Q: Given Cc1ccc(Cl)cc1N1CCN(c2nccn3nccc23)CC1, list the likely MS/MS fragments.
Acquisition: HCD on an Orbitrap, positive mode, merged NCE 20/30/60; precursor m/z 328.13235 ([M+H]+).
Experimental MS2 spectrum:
over 30%	161.08203 [C8H9N4+], 328.13214 [C17H19ClN5+]
5 to 30%	134.07108, 187.09775 [C10H11N4+], 194.07297 [C11H13ClN+]
up to 5%	107.06016, 117.05715 [C8H7N+], 118.06499 [C8H8N+], 132.05548 [C7H6N3+], 132.08061 [C9H10N+], 133.08846 [C9H11N+], 136.05040, 168.05745 [C9H11ClN+]
